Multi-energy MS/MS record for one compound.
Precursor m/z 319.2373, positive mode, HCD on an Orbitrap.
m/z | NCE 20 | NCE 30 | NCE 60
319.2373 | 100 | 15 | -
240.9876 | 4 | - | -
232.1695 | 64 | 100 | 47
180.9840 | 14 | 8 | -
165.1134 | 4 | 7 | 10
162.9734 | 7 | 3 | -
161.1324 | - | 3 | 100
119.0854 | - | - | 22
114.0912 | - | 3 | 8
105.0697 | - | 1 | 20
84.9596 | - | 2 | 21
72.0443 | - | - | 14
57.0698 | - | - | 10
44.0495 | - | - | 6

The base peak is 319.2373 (C19H31N2O2+) when the collision energy is low and 161.1324 (C12H17+) when it is high.
- Ion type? [M+H]+
- Determine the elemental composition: C19H30N2O2
- Structure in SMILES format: CC(C)Cc1ccc(C(C)C(=O)NCCN2CCOCC2)cc1
